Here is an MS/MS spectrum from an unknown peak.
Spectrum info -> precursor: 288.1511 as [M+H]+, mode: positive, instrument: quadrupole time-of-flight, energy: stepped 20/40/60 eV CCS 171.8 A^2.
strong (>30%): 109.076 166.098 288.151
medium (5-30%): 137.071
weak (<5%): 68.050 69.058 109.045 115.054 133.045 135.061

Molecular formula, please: C16H18FN3O. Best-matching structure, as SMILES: [nH]1nc(C)c(CC(=O)N2CCC2c2cccc(F)c2)c1C.
